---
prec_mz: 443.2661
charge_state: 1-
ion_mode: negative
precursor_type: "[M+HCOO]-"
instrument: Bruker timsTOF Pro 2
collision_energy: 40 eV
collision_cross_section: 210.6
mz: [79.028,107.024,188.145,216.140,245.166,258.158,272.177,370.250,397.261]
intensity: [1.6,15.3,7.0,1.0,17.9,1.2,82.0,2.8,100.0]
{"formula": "C23H34N4O2", "fragments": "397.261 C23H33N4O2-; 272.177 C16H22N3O-; 107.024 C5H3N2O-", "neutral_losses": "CH2O2 (formic acid from the adduct) to 397.261", "groups": "amide; pyrazole", "smiles": "CN(C(=O)c1cnn(CC(=O)NC2CCCCC2)c1)C1C2CC3CC(C2)CC1C3", "name": "N-(adamantan-2-yl)-1-[(cyclohexylcarbamoyl)methyl]-N-methyl-1H-pyrazole-4-carboxamide"}
